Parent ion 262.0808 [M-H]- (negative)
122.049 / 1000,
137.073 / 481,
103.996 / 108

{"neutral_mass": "263.0882", "candidate_formulas": "C10H12F3N3O2 (-0.3 ppm), C12H16ClF2NO (-2.9 ppm), C7H13F4N3O3 (-4.7 ppm); 19 CHNOPSFCl formulas within 10 ppm", "formula": "C10H12F3N3O2", "fragments": "137.073 C7H9N2O-; 122.049 C6H6N2O-; 103.996 C3F2NO-", "smiles": "COc1ncc(C)cc1NC(=O)NCC(F)(F)F", "instrument": "Bruker timsTOF Pro 2", "collision_energy": "20/40/60 eV combined", "ccs": "157.4"}
